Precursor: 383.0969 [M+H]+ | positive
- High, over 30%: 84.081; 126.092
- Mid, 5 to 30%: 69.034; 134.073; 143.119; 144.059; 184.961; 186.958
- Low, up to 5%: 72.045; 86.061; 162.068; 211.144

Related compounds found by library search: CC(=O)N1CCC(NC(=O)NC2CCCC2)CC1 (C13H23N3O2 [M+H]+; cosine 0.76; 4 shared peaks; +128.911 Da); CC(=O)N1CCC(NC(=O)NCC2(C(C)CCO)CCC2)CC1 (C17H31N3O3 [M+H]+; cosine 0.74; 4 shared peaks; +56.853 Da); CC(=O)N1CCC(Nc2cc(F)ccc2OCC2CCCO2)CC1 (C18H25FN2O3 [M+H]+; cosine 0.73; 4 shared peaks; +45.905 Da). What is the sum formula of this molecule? C17H23BrN2O3. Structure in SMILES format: CC(=O)N1CCC(NC(=O)CCCOc2ccc(Br)cc2)CC1. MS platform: Bruker timsTOF Pro 2. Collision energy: 40 eV. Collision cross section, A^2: 181.2.
